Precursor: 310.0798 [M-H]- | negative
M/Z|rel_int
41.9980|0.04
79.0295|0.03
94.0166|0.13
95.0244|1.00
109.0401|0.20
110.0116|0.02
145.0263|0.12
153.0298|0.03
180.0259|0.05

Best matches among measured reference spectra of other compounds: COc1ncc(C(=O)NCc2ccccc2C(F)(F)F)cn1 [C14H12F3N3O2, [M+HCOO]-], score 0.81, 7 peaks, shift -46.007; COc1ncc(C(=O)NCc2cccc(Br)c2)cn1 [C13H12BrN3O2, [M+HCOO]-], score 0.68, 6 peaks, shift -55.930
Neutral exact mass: 311.0882
Which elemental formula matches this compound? C14H12F3N3O2
What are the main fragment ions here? 145.0263 C7H4F3-; 109.0401 C5H5N2O-; 95.0244 C4H3N2O-; 94.0166 C4H2N2O-; 41.9980 CNO-
Do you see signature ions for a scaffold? 41.9980 = cyanate
What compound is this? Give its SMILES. COc1ncc(C(=O)NCc2ccc(C(F)(F)F)cc2)cn1
Library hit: 2-METHOXY-N-{[4-(TRIFLUOROMETHYL)PHENYL]METHYL}PYRIMIDINE-5-CARBOXAMIDE
MS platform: Orbitrap ID-X
Which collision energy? NCE 60%
